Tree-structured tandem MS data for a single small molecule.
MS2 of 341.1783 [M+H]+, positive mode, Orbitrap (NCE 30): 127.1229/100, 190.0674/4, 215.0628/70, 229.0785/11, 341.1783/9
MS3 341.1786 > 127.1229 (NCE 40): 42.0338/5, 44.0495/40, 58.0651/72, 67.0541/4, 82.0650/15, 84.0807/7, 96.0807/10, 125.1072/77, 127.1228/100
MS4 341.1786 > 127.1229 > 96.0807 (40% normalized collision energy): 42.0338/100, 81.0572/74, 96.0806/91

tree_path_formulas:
C16H23F2N4O2+ -(C9H8F2N2O2)-> C7H15N2+ -(CH5N)-> C6H10N+
FORMULA: C16H22F2N4O2
SMILES: CN1CC2CN(C(=O)NCc3cc(OCC(F)F)ccn3)CC2C1
